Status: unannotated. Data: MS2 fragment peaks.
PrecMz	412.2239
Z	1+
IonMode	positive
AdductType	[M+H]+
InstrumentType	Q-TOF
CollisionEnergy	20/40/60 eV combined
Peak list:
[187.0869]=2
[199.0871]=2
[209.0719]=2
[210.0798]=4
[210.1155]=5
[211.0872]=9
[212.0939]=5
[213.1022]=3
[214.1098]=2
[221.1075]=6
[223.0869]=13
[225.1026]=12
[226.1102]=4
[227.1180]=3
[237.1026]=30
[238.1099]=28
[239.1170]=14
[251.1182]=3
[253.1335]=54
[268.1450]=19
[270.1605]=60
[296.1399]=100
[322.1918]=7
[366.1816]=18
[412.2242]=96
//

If [M+H]+ is correct, the neutral compound is 412.2239 - 1.0073 = 411.2166 Da.
75 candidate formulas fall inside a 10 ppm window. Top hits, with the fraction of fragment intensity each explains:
C24H25N7 -1.3 ppm, 100%
C23H29N3O4 +2.0 ppm, 100%
C21H34NO5P -2.0 ppm, 100%
C22H34ClNO4 -2.5 ppm, 100%
Explained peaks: C23H29N3O4 ties C24H25N7. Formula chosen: C23H29N3O4 (+2.0 ppm, RDBE 11).
Peak-by-peak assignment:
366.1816 C21H24N3O3+, loss of ethanol (C2H6O)
296.1399 C17H18N3O2+, loss of C6H12O2
270.1605 C16H20N3O+, loss of C7H10O3
268.1450 C16H18N3O+, loss of C7H12O3
253.1335 C16H17N2O+, loss of C7H13NO3
239.1170 C15H15N2O+, loss of C8H15NO3
237.1026 C15H13N2O+, loss of C8H17NO3
225.1026 C14H13N2O+, loss of C9H17NO3
223.0869 C14H11N2O+, loss of C9H19NO3
Fragment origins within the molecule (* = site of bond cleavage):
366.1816 *C(=O)C(CC)C(=O)N1CCC(c2nccc(-c3ccccc3OC)n2)CC1
296.1399 *C(=O)N1CCC(c2nccc(-c3ccccc3OC)n2)CC1
270.1605 *N1CCC(c2nccc(-c3ccccc3OC)n2)CC1
268.1450 *N1CCC(c2nccc(-c3ccccc3OC)n2)CC1
ID: CCOC(=O)C(CC)C(=O)N1CCC(c2nccc(-c3ccccc3OC)n2)CC1  FORMULA: C23H29N3O4
